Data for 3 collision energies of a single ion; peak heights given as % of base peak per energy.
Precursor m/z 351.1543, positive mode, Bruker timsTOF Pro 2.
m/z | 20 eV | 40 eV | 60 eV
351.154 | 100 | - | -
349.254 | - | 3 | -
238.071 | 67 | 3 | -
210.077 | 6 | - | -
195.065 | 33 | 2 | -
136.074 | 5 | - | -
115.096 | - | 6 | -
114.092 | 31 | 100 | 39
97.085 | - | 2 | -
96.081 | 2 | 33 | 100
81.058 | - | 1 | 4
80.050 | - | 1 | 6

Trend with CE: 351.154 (C16H20N6NaO2+) dominant early, 96.081 (C6H10N+) dominant late.
ADDUCT: [M+Na]+
FRAGMENTS: 238.071 C10H9N5NaO+; 114.092 C6H12NO+; 96.081 C6H10N+
FORMULA: C16H20N6O2
SMILES: Cc1cc(C)n2ncc(-c3noc(C4(C)CC(O)CN4C)n3)c2n1
